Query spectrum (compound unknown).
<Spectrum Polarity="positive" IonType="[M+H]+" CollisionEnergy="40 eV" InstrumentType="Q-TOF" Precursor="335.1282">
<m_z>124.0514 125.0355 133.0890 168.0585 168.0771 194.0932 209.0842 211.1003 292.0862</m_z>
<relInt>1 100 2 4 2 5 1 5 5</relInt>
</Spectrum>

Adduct [M+H]+ -> M = 335.1282 - 1.0073 = 334.1209 Da
Note: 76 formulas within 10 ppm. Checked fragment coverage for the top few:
C14H18N6O2S -0.8 ppm, 100%
C9H19ClN10S +1.7 ppm, 100%
C11H16F2N6O4 +2.4 ppm, 100%
C16H19ClN4O2 +3.8 ppm, 100%
C15H19N4O3P +4.3 ppm, 100%
Coverage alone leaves C16H19ClN4O2 and C14H18N6O2S tied. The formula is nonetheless C16H19ClN4O2 (+3.8 ppm, RDBE 9).
Breaking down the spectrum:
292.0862 C14H15ClN3O2+, loss of C2H5N
211.1003 C11H16ClN2+, loss of C5H4N2O2
194.0932 C9H12N3O2+, loss of C7H8ClN
168.0585 C9H11ClN+, loss of C7H9N3O2
Substructures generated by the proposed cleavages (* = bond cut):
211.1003 *N1CCN(c2cccc(Cl)c2C)CC1
194.0932 *CCN(CC*)C(=O)c1cc(O)n(C)n1
Identity: 3-[4-(3-chloro-2-methylphenyl)piperazine-1-carbonyl]-1-methyl-1H-pyrazol-5-ol, C16H19ClN4O2, structure Cc1c(Cl)cccc1N1CCN(C(=O)c2cc(O)n(C)n2)CC1.
